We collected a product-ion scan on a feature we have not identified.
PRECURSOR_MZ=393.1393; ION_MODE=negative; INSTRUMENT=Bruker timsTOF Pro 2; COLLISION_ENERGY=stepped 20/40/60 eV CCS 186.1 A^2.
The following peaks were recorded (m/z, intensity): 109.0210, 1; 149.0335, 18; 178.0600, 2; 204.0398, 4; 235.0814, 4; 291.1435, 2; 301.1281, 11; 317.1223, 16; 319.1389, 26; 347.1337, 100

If [M+HCOO]- is correct, the neutral compound is 393.1393 - 44.9982 = 348.1411 Da.
Of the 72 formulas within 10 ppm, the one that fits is C14H19F3N4O3 (+0.5 ppm, RDBE 6).
MS2 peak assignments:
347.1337 C14H18F3N4O3-, loss of formic acid from the adduct (CH2O2)
319.1389 C13H18F3N4O2-, loss of C2H2O3
317.1223 C13H16F3N4O2-, loss of C2H4O3
301.1281 C13H16F3N4O-, loss of C2H4O4
149.0335 C5H4F3N2-, loss of C10H16N2O5
Fragment-to-structure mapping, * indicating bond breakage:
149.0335 *c1cn(C)nc1C(F)(F)F
ID: Cn1cc(CNC(=O)CN2CCCCC(O)C2=O)c(C(F)(F)F)n1  FORMULA: C14H19F3N4O3
